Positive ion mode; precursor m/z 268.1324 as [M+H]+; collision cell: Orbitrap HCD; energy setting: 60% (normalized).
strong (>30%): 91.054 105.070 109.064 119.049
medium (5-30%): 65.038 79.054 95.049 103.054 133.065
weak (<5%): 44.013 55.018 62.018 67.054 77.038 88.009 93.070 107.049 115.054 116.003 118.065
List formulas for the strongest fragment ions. 119.049 C8H7O+, 109.064 C7H9O+, 91.054 C7H7+
Product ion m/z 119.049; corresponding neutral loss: C9H11NO
Candidate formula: C17H17NO2
Annotation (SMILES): Cc1cccc(C(=O)NC2COc3ccccc3C2)c1
